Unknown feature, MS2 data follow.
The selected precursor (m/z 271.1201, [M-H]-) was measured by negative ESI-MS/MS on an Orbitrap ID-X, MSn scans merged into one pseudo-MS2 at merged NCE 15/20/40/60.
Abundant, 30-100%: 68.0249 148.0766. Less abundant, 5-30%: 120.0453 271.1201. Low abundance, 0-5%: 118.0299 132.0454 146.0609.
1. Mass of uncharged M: 272.1273
2. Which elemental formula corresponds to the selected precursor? C14H15N4O2-
3. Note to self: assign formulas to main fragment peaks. 148.0766 C9H10NO-; 120.0453 C7H6NO-; 68.0249 C2H2N3-
4. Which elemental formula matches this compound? C14H16N4O2
5. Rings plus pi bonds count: 9
6. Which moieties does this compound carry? amide, phenol, benzene ring
7. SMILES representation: CC(C(=O)N1CCCc2cccc(O)c21)n1cncn1
